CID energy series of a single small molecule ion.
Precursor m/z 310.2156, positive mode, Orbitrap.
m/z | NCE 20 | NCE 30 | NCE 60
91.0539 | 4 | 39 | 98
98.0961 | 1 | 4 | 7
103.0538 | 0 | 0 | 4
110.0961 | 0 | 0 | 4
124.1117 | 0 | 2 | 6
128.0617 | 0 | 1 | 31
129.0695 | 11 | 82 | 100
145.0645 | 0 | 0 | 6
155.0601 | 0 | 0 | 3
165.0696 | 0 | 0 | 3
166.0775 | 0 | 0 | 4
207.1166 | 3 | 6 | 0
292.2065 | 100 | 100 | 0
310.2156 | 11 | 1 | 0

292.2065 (C21H26N+) rules the low-energy spectrum, and 129.0695 (C10H9+) rules the high-energy one.
adduct	[M+H]+
fragments	292.2065 C21H26N+, 129.0695 C10H9+, 128.0617 C10H8+, 91.0539 C7H7+
formula	C21H27NO
smiles	OC(CCCN1CCCCC1)(c1ccccc1)c1ccccc1
name	Diphenidol
